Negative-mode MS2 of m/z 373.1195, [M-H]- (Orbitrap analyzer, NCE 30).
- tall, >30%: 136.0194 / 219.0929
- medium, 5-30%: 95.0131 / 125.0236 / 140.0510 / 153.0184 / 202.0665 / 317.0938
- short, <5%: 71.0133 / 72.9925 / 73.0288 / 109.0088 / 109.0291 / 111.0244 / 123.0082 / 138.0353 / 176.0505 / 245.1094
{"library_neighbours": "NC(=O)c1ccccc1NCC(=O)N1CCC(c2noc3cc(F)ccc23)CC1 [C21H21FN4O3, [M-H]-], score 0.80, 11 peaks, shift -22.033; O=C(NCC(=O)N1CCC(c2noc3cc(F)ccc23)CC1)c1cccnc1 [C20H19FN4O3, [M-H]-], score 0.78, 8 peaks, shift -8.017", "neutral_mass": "374.1278", "formula": "C19H19FN2O5", "fragments": "317.0938 C16H14FN2O4-; 153.0184 C7H5O4-; 95.0131 C5H3O2-", "rdbe": "11", "smiles": "O=c1cc(CO)oc(CN2CCC(c3noc4cc(F)ccc34)CC2)c1O"}
